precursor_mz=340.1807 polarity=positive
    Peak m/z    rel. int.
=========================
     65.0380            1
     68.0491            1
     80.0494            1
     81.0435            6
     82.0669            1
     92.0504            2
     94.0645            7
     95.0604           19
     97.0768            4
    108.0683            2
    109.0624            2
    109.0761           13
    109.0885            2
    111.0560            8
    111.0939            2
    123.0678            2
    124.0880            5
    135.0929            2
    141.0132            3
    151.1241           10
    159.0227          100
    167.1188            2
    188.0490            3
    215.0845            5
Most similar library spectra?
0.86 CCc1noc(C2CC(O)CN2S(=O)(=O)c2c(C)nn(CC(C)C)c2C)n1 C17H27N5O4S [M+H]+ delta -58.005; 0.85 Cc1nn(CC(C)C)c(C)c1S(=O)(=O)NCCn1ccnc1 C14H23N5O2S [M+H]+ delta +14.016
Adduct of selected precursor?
[M+H]+
Molecular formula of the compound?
C15H25N5O2S
Structure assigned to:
N,3,5-trimethyl-1-(2-methylpropyl)-N-[2-(1H-pyrazol-1-yl)ethyl]-1H-pyrazole-4-sulfonamide
Translate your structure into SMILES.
Cc1nn(CC(C)C)c(C)c1S(=O)(=O)N(C)CCn1cccn1
Which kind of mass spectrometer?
Bruker timsTOF Pro 2
CE:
60 eV
CCS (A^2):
179.6
